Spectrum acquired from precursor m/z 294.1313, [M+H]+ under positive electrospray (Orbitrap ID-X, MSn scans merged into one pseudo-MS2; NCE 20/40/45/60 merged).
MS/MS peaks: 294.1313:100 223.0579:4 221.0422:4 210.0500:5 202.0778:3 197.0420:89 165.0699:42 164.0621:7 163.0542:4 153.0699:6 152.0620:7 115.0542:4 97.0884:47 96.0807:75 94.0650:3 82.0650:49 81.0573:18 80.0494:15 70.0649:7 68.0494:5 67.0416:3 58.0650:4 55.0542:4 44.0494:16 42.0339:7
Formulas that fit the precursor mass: C19H19NS (+0.7 ppm), C11H20F5NS (+1.2 ppm), C8H16FN7O4 (-2.6 ppm), C16H20FNOS (-3.2 ppm), C16H17F2NO2 (+4.4 ppm); 15 CHNOPSFCl formulas within 5 ppm
Suggest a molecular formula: C19H19NS
Fragment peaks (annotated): 197.0420 C13H9S+; 165.0699 C13H9+; 97.0884 C6H11N+; 96.0807 C6H10N+; 82.0650 C5H8N+
Predicted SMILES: CN1CCC(=C2c3ccccc3Sc3ccccc32)CC1
Structure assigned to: pimethixene
